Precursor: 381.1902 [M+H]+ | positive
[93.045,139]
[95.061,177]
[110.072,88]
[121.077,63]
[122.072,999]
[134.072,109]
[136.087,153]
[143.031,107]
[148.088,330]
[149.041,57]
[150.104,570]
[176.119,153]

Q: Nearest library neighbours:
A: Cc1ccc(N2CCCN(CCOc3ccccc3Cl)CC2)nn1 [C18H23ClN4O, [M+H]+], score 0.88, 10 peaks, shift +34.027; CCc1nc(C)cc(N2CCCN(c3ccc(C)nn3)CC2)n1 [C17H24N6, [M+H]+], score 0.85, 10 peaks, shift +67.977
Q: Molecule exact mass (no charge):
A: 380.1824
Q: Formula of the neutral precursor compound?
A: C19H23F3N4O
Q: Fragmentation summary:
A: 149.041 C9H6FO+; 143.031 C7H5F2O+; 136.087 C7H10N3+
Q: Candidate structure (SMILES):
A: C1CCN(CCOc2ccccc2C(F)(F)F)CCN1c1ccc(C)nn1
Q: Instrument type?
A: Bruker timsTOF Pro 2
Q: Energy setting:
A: 60 eV
Q: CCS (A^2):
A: 177.2
